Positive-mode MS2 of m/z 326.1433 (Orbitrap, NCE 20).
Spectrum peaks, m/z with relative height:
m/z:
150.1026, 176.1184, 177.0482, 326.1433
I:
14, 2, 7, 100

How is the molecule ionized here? [M+H]+. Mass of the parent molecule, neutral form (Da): 325.1361. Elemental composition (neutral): C17H19N5S. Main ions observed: 177.0482 C9H9N2S+, 150.1026 C8H12N3+. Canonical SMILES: CCc1cnc(N2CCN(c3nc4ccccc4s3)CC2)nc1.
